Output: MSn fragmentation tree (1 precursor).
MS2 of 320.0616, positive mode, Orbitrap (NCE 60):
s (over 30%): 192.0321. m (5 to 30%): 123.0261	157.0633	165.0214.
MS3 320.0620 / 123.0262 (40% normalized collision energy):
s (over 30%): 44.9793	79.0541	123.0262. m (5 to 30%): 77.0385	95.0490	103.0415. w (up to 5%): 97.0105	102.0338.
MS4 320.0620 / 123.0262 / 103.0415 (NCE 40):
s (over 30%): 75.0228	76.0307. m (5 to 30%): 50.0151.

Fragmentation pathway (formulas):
C15H15ClN3OS+, minus C8H8ClN3O gives C7H7S+
Question: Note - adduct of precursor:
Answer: [M+H]+
Question: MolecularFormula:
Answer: C15H14ClN3OS
Question: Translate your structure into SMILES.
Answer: OC(CCNc1ncnc2ccc(Cl)cc12)c1ccsc1
